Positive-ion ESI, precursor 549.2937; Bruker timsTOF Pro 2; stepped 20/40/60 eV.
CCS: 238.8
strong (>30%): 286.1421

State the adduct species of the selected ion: [2M+Na]+. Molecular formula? C15H21NO3. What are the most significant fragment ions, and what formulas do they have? 286.1421 C15H21NNaO3+.
